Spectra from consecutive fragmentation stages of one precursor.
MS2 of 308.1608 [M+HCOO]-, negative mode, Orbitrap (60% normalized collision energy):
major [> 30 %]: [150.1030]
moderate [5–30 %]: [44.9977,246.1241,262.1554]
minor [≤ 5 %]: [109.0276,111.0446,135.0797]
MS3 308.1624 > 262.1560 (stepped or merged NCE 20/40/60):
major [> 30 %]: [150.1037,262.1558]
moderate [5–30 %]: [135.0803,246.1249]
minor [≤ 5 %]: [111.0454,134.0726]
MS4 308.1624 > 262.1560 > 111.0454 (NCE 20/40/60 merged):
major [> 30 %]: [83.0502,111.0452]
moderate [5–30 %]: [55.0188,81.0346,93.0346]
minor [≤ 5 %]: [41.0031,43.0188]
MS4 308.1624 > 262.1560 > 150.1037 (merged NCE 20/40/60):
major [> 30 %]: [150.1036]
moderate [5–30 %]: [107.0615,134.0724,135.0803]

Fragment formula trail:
C15H22N3O4- -(CH2O2)-> C14H20N3O2- -(C8H13N3)-> C6H7O2-
C15H22N3O4- -(CH2O2)-> C14H20N3O2- -(C6H8O2)-> C8H12N3-
Q: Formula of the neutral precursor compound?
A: C14H21N3O2
Q: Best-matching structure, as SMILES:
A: CC(C)(C)c1ncc(NC(=O)C2CCOCC2)cn1
